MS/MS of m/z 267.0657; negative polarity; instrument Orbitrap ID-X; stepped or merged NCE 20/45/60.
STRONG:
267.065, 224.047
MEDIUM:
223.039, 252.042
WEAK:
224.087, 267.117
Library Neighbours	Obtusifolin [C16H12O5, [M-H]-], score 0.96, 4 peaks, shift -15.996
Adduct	[M-H]-
Neutral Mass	268.0736
Formula	C16H12O4
Fragments	252.042 C15H8O4-; 224.047 C14H8O3-; 223.039 C14H7O3-
Rdbe	11
Class	Anthracenes
Groups	ketone, phenol, methoxy, benzene ring
Smiles	COc1c(C)c(O)cc2c1C(=O)c1ccccc1C2=O
Name	Rubiadin 1-methyl ether
